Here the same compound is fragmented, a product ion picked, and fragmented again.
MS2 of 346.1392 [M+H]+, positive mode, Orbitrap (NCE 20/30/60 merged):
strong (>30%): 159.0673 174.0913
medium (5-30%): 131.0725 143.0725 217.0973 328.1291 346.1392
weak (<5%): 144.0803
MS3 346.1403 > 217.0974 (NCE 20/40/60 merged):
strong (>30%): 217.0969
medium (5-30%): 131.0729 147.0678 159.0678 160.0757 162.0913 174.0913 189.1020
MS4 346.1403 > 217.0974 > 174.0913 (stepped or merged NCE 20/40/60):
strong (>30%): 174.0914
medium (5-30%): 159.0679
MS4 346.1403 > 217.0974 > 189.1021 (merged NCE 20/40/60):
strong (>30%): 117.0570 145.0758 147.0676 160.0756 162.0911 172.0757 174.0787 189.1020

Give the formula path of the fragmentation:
C17H20N3O5+ -(C5H7NO3)-> C12H13N2O2+ -(CHNO)-> C11H12NO+
C17H20N3O5+ -(C5H7NO3)-> C12H13N2O2+ -(CO)-> C11H13N2O+
formula	C17H19N3O5
class	Organoheterocyclic compounds > Azolidines
smiles	COc1ccc2[nH]cc(CCN3C(=O)NC(CCC(=O)O)C3=O)c2c1
